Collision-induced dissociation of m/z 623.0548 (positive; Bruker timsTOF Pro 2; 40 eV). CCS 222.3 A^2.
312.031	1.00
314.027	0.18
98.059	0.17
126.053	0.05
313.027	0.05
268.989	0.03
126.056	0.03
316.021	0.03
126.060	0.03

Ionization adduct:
[2M+H]+
Give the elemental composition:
C13H11Cl2N3O2
Give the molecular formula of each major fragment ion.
98.059 C5H8NO+
Structure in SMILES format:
Clc1cc(Cl)cc(-c2noc(C3CC(=O)N(C)C3)n2)c1
